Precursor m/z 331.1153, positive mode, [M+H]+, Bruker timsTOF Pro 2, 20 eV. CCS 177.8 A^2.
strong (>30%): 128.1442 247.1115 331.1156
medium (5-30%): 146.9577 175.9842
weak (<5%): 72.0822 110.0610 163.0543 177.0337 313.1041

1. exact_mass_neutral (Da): 330.1072
2. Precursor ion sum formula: C14H23N2O3S2+
3. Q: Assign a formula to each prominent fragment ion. 247.1115 C10H19N2O3S+; 175.9842 C5H6NO2S2+; 146.9577 C4H3O2S2+; 128.1442 C8H18N+; 72.0822 C4H10N+
4. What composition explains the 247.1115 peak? C10H19N2O3S+
5. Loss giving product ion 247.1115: C4H4S
6. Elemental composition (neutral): C14H22N2O3S2
7. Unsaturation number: 5
8. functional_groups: amide; sulfonamide; thiophene
9. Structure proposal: c1ccc(S(=O)(=O)NCC(=O)N(CCC(C)C)C2CC2)s1
